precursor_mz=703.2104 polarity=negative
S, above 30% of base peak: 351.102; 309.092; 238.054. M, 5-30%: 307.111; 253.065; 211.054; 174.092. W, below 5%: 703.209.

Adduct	[2M-H]-
Formula	C16H20N2O5S
Smiles	CC(=O)N1CCCc2cc(S(=O)(=O)NC3CC(C(=O)O)C3)ccc21
Instrument	Bruker timsTOF Pro 2
Collision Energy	stepped 20/40/60 eV
Ccs	266.1
